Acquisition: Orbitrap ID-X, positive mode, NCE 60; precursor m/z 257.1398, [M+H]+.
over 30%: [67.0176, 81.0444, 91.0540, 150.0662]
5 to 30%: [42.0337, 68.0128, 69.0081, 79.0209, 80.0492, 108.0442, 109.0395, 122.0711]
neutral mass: 256.1324
formula: C14H16N4O
smiles: Cc1nc(N)nc(C)c1C(=O)NCc1ccccc1
